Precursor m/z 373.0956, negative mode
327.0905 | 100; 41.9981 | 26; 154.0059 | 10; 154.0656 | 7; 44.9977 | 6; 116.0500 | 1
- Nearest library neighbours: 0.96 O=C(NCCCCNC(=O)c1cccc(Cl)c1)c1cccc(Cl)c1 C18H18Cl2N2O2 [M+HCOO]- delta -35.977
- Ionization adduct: [M+HCOO]-
- What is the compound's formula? C18H17ClN2O2
- Predicted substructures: amide; alcohol; benzene ring; indole; aryl chloride
- Assigned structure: c12ccccc1c(CC(CO)NC(=O)c1ccc(Cl)cc1)c[nH]2
- MS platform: Orbitrap ID-X
- Energy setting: merged NCE 15/20/60
